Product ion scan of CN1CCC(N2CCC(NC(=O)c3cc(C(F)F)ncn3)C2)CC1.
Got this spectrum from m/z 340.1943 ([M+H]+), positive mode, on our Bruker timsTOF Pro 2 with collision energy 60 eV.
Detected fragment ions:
[98.0970,100] [C6H12N+]
[96.0814,13] [C6H10N+]
[83.0732,10] [C5H9N+]
[82.0648,4] [C5H8N+]
[70.0654,40] [C4H8N+]
Ion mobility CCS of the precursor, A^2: 179.2
